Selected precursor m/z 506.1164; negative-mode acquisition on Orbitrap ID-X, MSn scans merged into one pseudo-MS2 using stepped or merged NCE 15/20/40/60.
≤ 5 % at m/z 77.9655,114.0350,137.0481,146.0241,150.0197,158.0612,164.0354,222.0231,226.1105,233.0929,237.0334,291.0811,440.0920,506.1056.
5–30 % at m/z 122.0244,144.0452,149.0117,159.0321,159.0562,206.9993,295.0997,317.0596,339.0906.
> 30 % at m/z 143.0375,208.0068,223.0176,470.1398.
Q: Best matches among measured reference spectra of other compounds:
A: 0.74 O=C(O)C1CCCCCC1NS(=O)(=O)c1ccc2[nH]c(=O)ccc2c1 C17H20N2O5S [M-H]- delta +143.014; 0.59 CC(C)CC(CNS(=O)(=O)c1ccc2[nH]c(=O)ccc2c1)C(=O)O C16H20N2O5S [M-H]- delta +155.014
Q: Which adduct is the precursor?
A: [M+Cl]-
Q: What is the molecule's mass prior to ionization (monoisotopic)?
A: 471.1464
Q: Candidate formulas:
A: C29H23F2NOS (+0.3 ppm), C16H31ClN5O5PS (-0.4 ppm), C13H29ClF3N7O2S2 (+1.1 ppm), C23H25N3O6S (+1.3 ppm), C15H25Cl2F2N9O2 (-1.3 ppm); 150 CHNOPSFCl formulas within 5 ppm
Q: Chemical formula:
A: C23H25N3O6S
Q: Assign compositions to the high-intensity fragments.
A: 470.1398 C23H24N3O6S-, 223.0176 C9H7N2O3S-, 208.0068 C9H6NO3S-
Q: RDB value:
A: 13
Q: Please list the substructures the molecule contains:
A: amide, methoxy, sulfonamide, benzene ring, pyridine, piperidine
Q: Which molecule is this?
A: N-(2,4-dimethoxyphenyl)-1-[(2-oxo-1,2-dihydroquinolin-6-yl)sulfonyl]piperidine-4-carboxamide
Q: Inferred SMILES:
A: COc1ccc(NC(=O)C2CCN(S(=O)(=O)c3ccc4[nH]c(=O)ccc4c3)CC2)c(OC)c1
